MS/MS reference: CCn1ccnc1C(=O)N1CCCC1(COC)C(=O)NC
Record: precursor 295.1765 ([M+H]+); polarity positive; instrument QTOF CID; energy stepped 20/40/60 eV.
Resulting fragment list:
82.0659 , 0.07 <C5H8N+> / 95.0247 , 0.18 <C4H3N2O+> / 95.0611 , 0.03 <C5H7N2+> / 114.0920 , 0.24 <C6H12NO+> / 123.0560 , 0.68 <C6H7N2O+> / 141.0668 , 0.03 <C6H9N2O2+> / 176.0826 , 0.10 <C9H10N3O+> / 204.1139 , 0.20 <C11H14N3O+> / 236.1404 , 1.00 <C12H18N3O2+> / 263.1512 , 0.05 <C13H19N4O2+> / 264.1351 , 0.48 <C13H18N3O3+>
CCS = 163.2
